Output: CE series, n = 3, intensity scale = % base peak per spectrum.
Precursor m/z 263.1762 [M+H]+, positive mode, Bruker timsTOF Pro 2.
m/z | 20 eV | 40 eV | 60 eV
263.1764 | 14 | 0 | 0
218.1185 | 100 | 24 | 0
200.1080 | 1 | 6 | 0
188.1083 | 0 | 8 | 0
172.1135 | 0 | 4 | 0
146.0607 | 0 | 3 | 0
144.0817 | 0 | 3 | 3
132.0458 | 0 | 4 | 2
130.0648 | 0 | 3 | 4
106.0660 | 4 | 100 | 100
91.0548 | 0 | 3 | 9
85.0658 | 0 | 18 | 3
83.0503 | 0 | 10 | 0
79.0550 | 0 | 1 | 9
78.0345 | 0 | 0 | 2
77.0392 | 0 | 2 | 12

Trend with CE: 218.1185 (C13H16NO2+) dominant early, 106.0660 (C7H8N+) dominant late.
- Assign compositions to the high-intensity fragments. 218.1185 C13H16NO2+; 106.0660 C7H8N+; 85.0658 C5H9O+; 77.0392 C6H5+
- Composition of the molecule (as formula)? C15H22N2O2
- Any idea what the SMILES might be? CCNCc1ccccc1NC(=O)C1CCOCC1
